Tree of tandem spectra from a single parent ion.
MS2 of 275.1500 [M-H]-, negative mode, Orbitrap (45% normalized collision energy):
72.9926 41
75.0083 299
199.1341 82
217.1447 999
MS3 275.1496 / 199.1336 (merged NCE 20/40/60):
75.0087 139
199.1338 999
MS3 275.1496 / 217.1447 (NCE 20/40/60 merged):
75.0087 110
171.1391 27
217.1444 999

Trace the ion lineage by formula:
C13H23O6-, minus C2H4O3 gives C11H19O3-
C13H23O6-, minus C2H2O2 gives C11H21O4-
Formula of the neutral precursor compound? C13H24O6. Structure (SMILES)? O=C(O)COCCCCCCCCCOCC(=O)O.
